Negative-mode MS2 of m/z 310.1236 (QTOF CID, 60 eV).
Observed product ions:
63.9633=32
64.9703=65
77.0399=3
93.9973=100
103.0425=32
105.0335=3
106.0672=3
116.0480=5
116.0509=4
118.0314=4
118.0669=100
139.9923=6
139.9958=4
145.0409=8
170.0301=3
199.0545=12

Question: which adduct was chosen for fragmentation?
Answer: [M-H]-
Question: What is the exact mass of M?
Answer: 311.1304
Question: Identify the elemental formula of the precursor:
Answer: C14H20N3O3S-
Question: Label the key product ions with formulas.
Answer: 118.0669 C8H8N-, 103.0425 C7H5N-, 93.9973 CH4NO2S-, 64.9703 HO2S-, 63.9633 O2S-
Question: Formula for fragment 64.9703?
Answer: HO2S-
Question: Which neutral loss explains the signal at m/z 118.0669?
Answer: C6H12N2O3S
Question: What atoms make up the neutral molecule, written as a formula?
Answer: C14H21N3O3S
Question: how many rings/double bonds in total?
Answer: 6
Question: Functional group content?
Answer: sulfonamide, urea, benzene ring
Question: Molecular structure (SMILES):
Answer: CNS(=O)(=O)c1ccc(CNC(=O)NCC2CCC2)cc1
